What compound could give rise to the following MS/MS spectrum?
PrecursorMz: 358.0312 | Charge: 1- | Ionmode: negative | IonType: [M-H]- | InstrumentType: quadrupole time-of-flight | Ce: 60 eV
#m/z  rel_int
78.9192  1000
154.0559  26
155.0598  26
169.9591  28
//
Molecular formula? C15H14BrN5O
Putative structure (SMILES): Cc1c(C(=O)Nc2cnn(C)c2)cnn1-c1cccc(Br)c1
